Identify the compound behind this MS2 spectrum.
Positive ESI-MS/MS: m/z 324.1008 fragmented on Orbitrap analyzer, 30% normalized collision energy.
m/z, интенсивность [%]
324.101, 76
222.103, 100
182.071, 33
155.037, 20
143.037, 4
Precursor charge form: [M+H]+
What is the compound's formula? C17H14ClN5
Which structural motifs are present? nitrile, benzene ring, pyridine, pyrazole, aryl chloride
Which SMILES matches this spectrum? c1(N2CC(Cn3cc(Cl)cn3)C2)cc(C#N)c2ccccc2n1
